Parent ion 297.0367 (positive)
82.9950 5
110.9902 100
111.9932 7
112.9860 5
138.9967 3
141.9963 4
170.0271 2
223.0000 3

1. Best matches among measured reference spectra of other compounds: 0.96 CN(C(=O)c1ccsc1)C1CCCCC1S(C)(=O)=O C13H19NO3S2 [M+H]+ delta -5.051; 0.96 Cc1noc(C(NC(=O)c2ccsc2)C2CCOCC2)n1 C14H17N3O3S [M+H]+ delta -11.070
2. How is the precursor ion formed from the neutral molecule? [M+H]+
3. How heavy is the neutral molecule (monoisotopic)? 296.0289
4. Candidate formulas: C10H6F2N6OS (+0.8 ppm), C12H12N2O3S2 (+1.7 ppm), C9H11ClF2N4OS (-5.4 ppm), C8H10ClFN4O5 (-10.0 ppm); 74 CHNOPSFCl formulas within 10 ppm
5. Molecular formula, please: C12H12N2O3S2
6. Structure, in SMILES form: CCOC(=O)c1csc(CNC(=O)c2ccsc2)n1
7. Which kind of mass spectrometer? Bruker timsTOF Pro 2
8. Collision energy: 40 eV
9. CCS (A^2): 165.3
